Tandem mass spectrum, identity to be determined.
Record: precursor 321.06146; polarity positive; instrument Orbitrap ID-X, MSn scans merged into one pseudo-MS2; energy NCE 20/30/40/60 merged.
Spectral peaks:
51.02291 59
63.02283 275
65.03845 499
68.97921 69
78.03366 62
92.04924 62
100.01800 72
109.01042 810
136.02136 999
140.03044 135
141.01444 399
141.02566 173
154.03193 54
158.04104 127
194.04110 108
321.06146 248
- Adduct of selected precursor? [M+H]+
- neutral_monoisotopic_mass: 320.0543
- Parent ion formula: C14H11F2N4OS+
- Fragment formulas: 158.04104 C7H6F2NO+, 141.01444 C7H3F2O+, 140.03044 C7H4F2N+
- Give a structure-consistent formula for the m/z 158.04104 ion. C7H6F2NO+
- Determine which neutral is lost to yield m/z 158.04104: C7H5N3S
- What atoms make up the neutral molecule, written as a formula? C14H10F2N4OS
- Rings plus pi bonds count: 11
- Which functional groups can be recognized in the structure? amide, benzene ring, thiophene, aryl fluoride
- Annotated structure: O=C(NCc1cn(-c2ccsc2)nn1)c1c(F)cccc1F
